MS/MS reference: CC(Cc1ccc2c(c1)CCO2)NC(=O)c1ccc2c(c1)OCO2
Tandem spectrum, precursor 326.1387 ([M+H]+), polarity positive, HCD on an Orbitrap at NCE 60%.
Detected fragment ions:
- +++ over 30%: 149.0232,133.0646
- ++ 5 to 30%: 161.0960,105.0695
- + up to 5%: 139.0388,121.0281,120.0567,65.0383
